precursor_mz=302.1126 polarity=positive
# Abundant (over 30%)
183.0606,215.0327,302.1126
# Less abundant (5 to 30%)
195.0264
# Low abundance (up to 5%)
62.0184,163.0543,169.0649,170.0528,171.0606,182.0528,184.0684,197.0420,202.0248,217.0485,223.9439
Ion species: [M+H]+. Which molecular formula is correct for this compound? C16H16FN3S. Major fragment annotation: 217.0485 C13H10FS+, 215.0327 C13H8FS+, 195.0264 C13H7S+. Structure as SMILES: Fc1ccc(Sc2ccccc2CNC2=NCCN2)cc1. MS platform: Orbitrap ID-X, MSn scans merged into one pseudo-MS2. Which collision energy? stepped or merged NCE 20/30/40/45/60.
